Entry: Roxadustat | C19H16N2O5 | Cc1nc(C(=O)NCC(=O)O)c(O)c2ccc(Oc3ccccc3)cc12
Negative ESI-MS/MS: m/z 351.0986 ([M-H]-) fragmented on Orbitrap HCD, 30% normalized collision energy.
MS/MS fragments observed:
(100.0035,4), (112.0036,10), (250.0863,14), (307.1078,100)
